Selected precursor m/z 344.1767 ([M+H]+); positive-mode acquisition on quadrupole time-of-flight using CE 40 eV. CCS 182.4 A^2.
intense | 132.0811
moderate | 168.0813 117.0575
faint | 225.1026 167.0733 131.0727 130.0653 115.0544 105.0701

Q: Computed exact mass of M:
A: 343.1685
Q: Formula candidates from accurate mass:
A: C9H20F3N9O2 (+0.6 ppm), C22H21N3O (+2.8 ppm), C11H21N9O4 (-6.5 ppm); 43 CHNOPSFCl formulas within 10 ppm
Q: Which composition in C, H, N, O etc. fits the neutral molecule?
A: C22H21N3O
Q: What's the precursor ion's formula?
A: C22H22N3O+
Q: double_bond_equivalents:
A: 14
Q: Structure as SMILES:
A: O=C(CN1CCc2ccccc21)NC(c1ccccc1)c1ccccn1
